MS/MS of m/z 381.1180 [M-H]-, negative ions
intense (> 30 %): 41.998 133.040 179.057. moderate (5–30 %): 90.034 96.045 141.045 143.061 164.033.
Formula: C15H14N10O3
Precursor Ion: C15H13N10O3-
Fragments: 179.057 C7H7N4O2-; 133.040 C7H5N2O-; 90.034 C6H4N-; 41.998 CNO-
Smiles: Cn1ccnc1C1(CNC(=O)c2ccc(-c3nn[nH]n3)cn2)NC(=O)NC1=O
Instrument: Orbitrap ID-X
Collision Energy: NCE 60
